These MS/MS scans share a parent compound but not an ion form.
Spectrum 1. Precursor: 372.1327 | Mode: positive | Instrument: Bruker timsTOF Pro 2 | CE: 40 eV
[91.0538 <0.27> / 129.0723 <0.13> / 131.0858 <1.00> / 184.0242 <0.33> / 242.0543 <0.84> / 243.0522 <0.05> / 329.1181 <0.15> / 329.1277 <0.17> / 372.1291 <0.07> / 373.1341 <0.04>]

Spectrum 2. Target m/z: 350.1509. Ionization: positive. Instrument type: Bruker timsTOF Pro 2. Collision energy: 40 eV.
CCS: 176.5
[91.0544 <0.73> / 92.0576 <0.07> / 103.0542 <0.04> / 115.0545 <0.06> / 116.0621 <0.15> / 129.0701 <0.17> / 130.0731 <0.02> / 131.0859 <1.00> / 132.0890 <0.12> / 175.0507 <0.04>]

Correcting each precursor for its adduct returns 349.1435 from 372.1327 as [M+Na]+, 349.1436 from 350.1509 as [M+H]+.
formula	C20H19N3O3
fragments	from the [M+Na]+ precursor, 242.0543 C10H9N3NaO3+, 184.0242 C8H5N2NaO2+, 131.0858 C10H11+, 129.0723 C10H9+, 91.0538 C7H7+
smiles	O=C(COc1ccccc1-c1nnco1)NC(c1ccccc1)C1CC1
